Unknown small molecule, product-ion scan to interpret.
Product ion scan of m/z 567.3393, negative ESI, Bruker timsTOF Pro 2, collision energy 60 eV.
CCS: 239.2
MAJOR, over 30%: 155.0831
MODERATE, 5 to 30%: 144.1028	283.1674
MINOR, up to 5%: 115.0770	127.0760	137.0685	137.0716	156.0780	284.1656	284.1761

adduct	[2M-H]-
formula	C14H24N2O4
groups	carboxylic acid, amide, lactam
smiles	CC(C)CC(CNC(=O)C1CCN(C)C(=O)C1)C(=O)O
